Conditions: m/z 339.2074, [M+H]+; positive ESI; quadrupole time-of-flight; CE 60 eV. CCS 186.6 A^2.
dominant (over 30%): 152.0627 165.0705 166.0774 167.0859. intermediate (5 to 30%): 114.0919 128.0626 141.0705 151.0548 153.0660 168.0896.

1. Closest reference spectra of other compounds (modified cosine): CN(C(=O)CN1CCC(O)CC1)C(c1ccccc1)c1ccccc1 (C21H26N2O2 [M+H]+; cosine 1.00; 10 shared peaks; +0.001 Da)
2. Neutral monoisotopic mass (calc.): 338.1994
3. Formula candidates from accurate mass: C21H26N2O2 (+2.1 ppm), C20H31ClO2 (-3.4 ppm), C16H24F2N6 (-8.7 ppm); 31 CHNOPSFCl formulas within 10 ppm
4. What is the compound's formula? C21H26N2O2
5. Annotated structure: N(C)(C(=O)CN1CCCC(O)C1)C(c1ccccc1)c1ccccc1
6. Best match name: N-(diphenylmethyl)-2-(3-hydroxypiperidin-1-yl)-N-methylacetamide
